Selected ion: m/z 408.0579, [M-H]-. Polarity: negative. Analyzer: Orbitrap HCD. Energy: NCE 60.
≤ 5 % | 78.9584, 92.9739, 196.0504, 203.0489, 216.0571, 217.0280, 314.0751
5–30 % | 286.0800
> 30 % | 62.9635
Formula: C14H15F3N3O6P
Class: Organoheterocyclic compounds > Diazanaphthalenes > Benzodiazines
Groups: aniline nitrogen; benzene ring; morpholine; trifluoromethyl
Smiles: O=c1[nH]c2cc(C(F)(F)F)c(N3CCOCC3)cc2n(CP(=O)(O)O)c1=O
Name: Fanapanel
